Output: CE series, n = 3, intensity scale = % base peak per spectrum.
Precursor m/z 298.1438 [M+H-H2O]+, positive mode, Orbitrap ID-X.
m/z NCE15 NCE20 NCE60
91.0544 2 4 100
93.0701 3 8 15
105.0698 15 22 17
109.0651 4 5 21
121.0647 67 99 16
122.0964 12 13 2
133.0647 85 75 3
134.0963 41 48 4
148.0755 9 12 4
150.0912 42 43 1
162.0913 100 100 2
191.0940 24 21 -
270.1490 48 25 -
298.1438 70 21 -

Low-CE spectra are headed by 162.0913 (C10H12NO+); high-CE spectra are headed by 91.0544 (C7H7+).
- What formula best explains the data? C18H21NO4
- Connectivity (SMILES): Cc1ccccc1OCC(=O)NCC(O)(c1ccco1)C1CC1
